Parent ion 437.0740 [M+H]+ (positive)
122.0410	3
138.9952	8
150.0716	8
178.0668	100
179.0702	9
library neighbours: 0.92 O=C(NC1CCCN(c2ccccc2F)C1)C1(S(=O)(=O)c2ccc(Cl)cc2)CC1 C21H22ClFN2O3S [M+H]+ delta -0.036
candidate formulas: C20H18ClFN2O4S (+1.7 ppm), C12H22ClF4O8P (-2.2 ppm), C17H16ClF3N2O6 (+4.2 ppm), C11H15ClFN10O4P (-4.7 ppm), C17H20Cl2F2N4OS (-8.2 ppm); 348 CHNOPSFCl formulas within 10 ppm
formula: C20H18ClFN2O4S
fragments: 178.0668 C10H9FNO+; 150.0716 C9H9FN+; 122.0410 C7H5FN+
smiles: c1ccc(F)c(N2CC(NC(=O)C3(S(=O)(=O)c4ccc(Cl)cc4)CC3)CC2=O)c1
name: 1-(4-chlorobenzenesulfonyl)-N-[1-(2-fluorophenyl)-5-oxopyrrolidin-3-yl]cyclopropane-1-carboxamide
instrument: Bruker timsTOF Pro 2
collision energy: 40 eV
ccs: 198.7
